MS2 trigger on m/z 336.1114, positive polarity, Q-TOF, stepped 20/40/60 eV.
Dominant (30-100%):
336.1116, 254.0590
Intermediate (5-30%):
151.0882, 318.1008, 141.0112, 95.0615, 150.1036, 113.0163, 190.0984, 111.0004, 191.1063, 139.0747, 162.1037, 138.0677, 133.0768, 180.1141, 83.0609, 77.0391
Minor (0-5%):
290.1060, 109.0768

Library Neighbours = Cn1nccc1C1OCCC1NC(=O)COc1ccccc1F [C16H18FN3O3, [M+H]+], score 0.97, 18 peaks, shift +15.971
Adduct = [M+H]+
Neutral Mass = 335.1037
Candidate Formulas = C16H18ClN3O3 (+1.4 ppm), C14H14F5N3O (-4.7 ppm), C10H23Cl2N3O5 (+7.9 ppm), C9H23ClN3O6P (+8.4 ppm); 72 CHNOPSFCl formulas within 10 ppm
Formula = C16H18ClN3O3
Fragments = 318.1008 C16H17ClN3O2+; 254.0590 C12H13ClNO3+; 141.0112 C7H6ClO+
Neutral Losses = H2O (water) to 318.1008
Diagnostic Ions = 77.0391 = phenyl
Smiles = c1ccc(Cl)c(OCC(=O)NC2CCOC2c2ccnn2C)c1
Name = 2-(2-chlorophenoxy)-N-[(2S,3S)-2-(1-methyl-1H-pyrazol-5-yl)oxolan-3-yl]acetamide
